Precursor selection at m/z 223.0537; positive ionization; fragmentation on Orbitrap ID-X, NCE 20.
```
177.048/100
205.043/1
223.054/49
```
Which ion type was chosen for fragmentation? [M+H]+
Monoisotopic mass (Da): 222.0463
MolecularFormula: C10H10N2O2S
List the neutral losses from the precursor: CH2O2 (formic acid (or H2O + CO)) to 177.048
Structure, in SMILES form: Cc1nc(-c2cc(C(=O)O)n(C)c2)cs1
